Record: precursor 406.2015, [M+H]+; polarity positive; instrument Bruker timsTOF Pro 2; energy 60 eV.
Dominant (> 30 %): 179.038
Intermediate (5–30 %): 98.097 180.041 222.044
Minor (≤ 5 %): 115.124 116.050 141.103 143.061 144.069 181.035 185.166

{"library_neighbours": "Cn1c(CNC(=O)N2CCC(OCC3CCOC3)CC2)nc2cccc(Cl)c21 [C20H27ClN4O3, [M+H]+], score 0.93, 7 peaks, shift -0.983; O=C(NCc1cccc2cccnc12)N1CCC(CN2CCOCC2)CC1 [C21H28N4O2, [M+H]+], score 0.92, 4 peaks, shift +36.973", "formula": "C20H28ClN5O2", "smiles": "CCCC(=O)NCC1CCCN(C(=O)NCc2nc3cccc(Cl)c3n2C)C1", "name": "3-(butanamidomethyl)-N-[(7-chloro-1-methyl-1H-1,3-benzodiazol-2-yl)methyl]piperidine-1-carboxamide"}
